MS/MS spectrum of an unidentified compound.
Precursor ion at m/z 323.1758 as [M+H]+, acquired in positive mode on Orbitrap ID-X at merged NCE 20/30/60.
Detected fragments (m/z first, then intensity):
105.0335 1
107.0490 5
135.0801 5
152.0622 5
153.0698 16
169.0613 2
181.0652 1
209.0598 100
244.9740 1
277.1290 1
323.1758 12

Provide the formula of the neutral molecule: C20H22N2O2. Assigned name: {2-[(4-ethyl-1-piperazinyl)carbonyl]phenyl}(phenyl)methanone. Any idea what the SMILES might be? C1CN(C(=O)c2ccccc2C(=O)c2ccccc2)CCN1CC.
